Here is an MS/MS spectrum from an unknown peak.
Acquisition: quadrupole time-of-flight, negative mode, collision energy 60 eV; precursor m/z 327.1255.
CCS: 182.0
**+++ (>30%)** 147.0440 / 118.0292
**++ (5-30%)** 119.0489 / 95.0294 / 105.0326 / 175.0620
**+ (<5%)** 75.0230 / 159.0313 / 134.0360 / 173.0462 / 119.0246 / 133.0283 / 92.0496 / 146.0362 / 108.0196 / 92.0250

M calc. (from [M-H]-): 327.1255 + 1.0073 = 328.1328 Da
52 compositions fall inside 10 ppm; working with C17H17FN4O2 (-2.4 ppm; RDBE 11).
Which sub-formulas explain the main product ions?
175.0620 C8H7N4O-, loss of C9H9FO
159.0313 C7H3N4O-, loss of C10H13FO
134.0360 C6H4N3O-, loss of C11H12FNO
119.0489 C8H7O-, loss of C9H9FN4O
105.0326 C7H5O-, loss of C10H11FN4O
95.0294 C6H4F-, loss of C11H12N4O2
75.0230 C6H3-, loss of C11H13FN4O2
Pretty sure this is O=c1cc(CN2CCOC(c3ccccc3F)C2)[nH]c2ccnn12 - formula checks out as C17H17FN4O2.
